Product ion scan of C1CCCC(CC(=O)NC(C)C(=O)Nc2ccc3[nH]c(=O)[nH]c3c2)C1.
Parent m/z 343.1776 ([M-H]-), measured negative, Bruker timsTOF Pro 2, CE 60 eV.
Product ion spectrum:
mz:120.058 ab:167
mz:147.044 ab:367
mz:148.052 ab:999
mz:158.035 ab:38
mz:174.031 ab:25
mz:174.067 ab:21
mz:202.064 ab:40
mz:219.088 ab:86
